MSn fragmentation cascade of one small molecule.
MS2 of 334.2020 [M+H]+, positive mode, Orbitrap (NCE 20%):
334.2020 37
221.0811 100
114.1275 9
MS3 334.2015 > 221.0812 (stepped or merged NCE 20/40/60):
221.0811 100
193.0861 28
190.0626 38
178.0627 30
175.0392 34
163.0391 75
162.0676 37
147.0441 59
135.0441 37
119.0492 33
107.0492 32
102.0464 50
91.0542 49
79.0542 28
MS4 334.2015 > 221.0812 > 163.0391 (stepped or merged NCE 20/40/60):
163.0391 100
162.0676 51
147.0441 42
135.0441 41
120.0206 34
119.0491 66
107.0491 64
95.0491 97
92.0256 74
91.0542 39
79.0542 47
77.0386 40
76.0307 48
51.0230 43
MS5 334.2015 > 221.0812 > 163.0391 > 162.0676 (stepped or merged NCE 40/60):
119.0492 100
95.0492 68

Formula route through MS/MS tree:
C19H28NO4+ -(C7H15N)-> C12H13O4+ -(C3H6O)-> C9H7O3+
Molecular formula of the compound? C19H27NO4
Structure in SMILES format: C1CCCCN(C(=O)C=Cc2cc(OC)c(OC)c(OC)c2)CC1
Name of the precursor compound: Cinoctramide
